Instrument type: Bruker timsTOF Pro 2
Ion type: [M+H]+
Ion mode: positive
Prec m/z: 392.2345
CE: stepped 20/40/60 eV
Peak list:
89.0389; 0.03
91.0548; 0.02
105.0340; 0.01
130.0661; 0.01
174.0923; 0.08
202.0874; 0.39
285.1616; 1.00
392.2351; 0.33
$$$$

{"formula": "C24H29N3O2", "smiles": "CN(CC1CCCN1C(=O)c1ccc(CN2CCCC2=O)cc1)c1ccccc1"}
